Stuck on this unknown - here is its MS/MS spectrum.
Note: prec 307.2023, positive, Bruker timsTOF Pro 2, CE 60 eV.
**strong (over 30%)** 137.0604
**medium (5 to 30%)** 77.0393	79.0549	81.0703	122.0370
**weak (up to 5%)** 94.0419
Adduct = [M+H]+
Fragments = 137.0604 C8H9O2+, 81.0703 C6H9+, 79.0549 C6H7+
Formula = C17H26N2O3
Groups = amide; tertiary amine; piperazine; furan
Smiles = CCc1oc(C(=O)N2CCN(CC3CCOC3)CC2)cc1C
